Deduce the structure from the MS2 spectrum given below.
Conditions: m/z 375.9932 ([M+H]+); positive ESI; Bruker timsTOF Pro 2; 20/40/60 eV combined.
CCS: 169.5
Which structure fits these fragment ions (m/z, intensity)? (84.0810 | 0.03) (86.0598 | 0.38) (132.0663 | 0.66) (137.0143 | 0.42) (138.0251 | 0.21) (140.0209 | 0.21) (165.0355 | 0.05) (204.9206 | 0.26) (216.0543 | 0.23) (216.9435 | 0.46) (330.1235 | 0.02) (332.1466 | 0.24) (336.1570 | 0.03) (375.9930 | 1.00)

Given [M+H]+, one obtains M = 375.9932 - 1.0073 = 374.9859 Da.
Elemental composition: C14H15BrClNO4, -3.7 ppm, RDBE 7.
Explaining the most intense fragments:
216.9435 C8H7BrCl+, loss of C6H9NO4
138.0251 C8H7Cl+, loss of C6H9BrNO4
137.0143 C8H6Cl+, loss of C6H10BrNO4
132.0663 C5H10NO3+, loss of C9H6BrClO
86.0598 C4H8NO+, loss of C10H8BrClO3
Rough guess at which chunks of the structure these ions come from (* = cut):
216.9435 *CCc1cc(Cl)ccc1Br
138.0251 *CCc1cc(Cl)ccc1*
137.0143 *CCc1cc(Cl)ccc1*
132.0663 *N1CCOC(C(=O)O)C1
The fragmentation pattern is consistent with O=C(O)C1CN(C(=O)CCc2cc(Cl)ccc2Br)CCO1, formula C14H15BrClNO4.
Stereochemistry: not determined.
